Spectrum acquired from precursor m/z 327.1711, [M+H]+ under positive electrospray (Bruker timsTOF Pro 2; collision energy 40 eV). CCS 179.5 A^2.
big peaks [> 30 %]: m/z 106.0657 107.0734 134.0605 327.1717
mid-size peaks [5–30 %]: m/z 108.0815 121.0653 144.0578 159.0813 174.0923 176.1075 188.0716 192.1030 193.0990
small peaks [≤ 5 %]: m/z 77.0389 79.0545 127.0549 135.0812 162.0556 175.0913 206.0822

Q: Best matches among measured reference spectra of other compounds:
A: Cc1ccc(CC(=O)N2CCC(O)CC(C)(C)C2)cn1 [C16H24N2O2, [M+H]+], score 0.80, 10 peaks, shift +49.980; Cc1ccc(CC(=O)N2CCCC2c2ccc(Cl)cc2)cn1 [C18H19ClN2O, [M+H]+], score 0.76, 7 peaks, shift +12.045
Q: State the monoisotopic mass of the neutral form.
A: 326.1630
Q: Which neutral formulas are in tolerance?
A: C19H22N2O3 (+2.4 ppm), C9H23FN8O2S (-3.2 ppm), C14H31ClN2S2 (+6.5 ppm), C15H28ClFO4 (-6.7 ppm); 40 CHNOPSFCl formulas within 10 ppm
Q: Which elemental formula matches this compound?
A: C19H22N2O3
Q: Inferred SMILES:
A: COc1cccc(C2CC(O)CN2C(=O)Cc2ccc(C)nc2)c1
